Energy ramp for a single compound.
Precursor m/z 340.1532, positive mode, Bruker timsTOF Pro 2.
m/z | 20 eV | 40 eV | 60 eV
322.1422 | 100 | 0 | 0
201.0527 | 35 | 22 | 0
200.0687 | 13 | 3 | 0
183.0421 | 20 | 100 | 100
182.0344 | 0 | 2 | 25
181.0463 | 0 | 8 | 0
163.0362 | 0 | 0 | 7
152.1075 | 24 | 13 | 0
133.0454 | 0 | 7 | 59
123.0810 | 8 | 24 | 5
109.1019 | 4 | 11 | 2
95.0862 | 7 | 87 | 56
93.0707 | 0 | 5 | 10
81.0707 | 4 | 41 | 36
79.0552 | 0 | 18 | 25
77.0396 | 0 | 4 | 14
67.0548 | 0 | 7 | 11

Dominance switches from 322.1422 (C18H19F3NO+) to 183.0421 (C10H6F3+) across the collision energy range.
ADDUCT	[M+H]+
FRAGMENTS	322.1422 C18H19F3NO+, 200.0687 C10H9F3N+, 183.0421 C10H6F3+, 182.0344 C10H5F3+, 152.1075 C9H14NO+, 123.0810 C8H11O+, 109.1019 C8H13+, 95.0862 C7H11+
FORMULA	C18H20F3NO2
SMILES	O=C(CC1CCCCC1O)NCC#Cc1ccc(C(F)(F)F)cc1
